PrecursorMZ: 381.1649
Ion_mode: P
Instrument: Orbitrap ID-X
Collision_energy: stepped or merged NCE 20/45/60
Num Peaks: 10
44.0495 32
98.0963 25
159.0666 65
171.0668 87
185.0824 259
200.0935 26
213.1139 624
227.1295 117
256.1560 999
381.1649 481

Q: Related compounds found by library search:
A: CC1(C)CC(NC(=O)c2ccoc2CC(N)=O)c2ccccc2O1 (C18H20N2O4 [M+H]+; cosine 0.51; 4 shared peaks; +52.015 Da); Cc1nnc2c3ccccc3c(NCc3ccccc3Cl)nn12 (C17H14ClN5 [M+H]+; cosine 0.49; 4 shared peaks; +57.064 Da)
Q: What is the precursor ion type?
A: [M+H]+
Q: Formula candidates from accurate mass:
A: C19H23ClF2N4 (-0.8 ppm), C17H19F3N6O (+1.0 ppm), C16H26F2N2O4S (-1.3 ppm), C13H24F4N2O6 (+1.5 ppm), C16H29ClF4OS (+3.3 ppm); 52 CHNOPSFCl formulas within 5 ppm
Q: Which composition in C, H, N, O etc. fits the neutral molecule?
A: C17H19F3N6O
Q: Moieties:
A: urea, pyrrolidine, imidazole, trifluoromethyl
Q: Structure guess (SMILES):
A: CCC1CN(C(=O)NCC(F)(F)F)CC1c1cnc2cnc3[nH]ccc3n12
Q: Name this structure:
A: Upadacitinib
